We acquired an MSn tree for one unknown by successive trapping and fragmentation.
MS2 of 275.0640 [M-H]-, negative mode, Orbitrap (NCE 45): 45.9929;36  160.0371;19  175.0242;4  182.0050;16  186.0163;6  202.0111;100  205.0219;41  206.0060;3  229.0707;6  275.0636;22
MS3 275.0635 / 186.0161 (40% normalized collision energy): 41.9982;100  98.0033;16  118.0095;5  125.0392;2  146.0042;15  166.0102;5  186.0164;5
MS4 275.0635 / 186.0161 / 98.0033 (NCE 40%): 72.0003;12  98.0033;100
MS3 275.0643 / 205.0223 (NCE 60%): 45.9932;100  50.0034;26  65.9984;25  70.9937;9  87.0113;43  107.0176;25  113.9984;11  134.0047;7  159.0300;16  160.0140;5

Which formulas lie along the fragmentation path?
C11H10F3N2O3-, minus CH7FO2 gives C10H3F2N2O-
1. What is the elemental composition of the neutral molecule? C11H11F3N2O3
2. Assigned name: flutamide
3. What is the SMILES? CC(C)C(=O)Nc1ccc([N+](=O)[O-])c(C(F)(F)F)c1
